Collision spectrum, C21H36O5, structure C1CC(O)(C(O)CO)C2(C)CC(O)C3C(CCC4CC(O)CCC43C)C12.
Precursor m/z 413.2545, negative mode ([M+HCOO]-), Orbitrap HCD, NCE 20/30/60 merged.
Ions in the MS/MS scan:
44.9977	100
367.2473	9	C21H35O5-
413.2524	37
